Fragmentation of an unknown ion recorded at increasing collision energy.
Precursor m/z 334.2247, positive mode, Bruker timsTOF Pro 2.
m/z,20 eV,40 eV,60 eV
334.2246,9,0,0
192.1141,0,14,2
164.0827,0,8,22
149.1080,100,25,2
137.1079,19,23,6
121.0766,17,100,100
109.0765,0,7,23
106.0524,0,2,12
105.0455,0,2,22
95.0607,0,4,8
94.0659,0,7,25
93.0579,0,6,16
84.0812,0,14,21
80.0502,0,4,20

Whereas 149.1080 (C9H13N2+) is the most intense fragment under gentle conditions, 121.0766 (C7H9N2+) prevails under harsh ones.
{"adduct": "[M+H]+", "formula": "C17H27N5O2", "smiles": "CNC(=O)C1(C)CCN(C(=O)NCc2c(C3CCC3)cnn2C)C1"}
